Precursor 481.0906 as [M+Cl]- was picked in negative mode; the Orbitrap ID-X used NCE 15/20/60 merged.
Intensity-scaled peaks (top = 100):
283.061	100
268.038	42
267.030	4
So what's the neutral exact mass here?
446.1213
Candidate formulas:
C22H22O10 (-0.2 ppm), C13H24FN4O10P (-0.5 ppm), C14H20F2N10OS2 (-4.3 ppm), C17H23ClF4N2O5 (-4.4 ppm); 152 CHNOPSFCl formulas within 5 ppm
Molecular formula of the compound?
C22H22O10
Write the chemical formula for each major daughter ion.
283.061 C16H11O5-, 268.038 C15H8O5-, 267.030 C15H7O5-
Proposed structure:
COc1c(OC2OC(CO)C(O)C(O)C2O)cc2oc(-c3ccccc3)cc(=O)c2c1O
Which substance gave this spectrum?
Oroxylin 7-O-glucoside
